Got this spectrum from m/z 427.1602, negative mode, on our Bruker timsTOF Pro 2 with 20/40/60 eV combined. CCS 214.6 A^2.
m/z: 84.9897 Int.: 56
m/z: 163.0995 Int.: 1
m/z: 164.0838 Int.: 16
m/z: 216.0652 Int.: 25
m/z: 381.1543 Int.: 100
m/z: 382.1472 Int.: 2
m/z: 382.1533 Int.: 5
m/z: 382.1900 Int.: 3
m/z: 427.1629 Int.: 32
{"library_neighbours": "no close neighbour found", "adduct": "[M+HCOO]-", "formula": "C18H21F3N4O2", "smiles": "C(C)(NC(=O)NC1(c2cccc(OC(F)(F)F)c2)CC1)c1cn(C)nc1C", "name": "1-[1-(1,3-dimethyl-1H-pyrazol-4-yl)ethyl]-3-{1-[3-(trifluoromethoxy)phenyl]cyclopropyl}urea"}
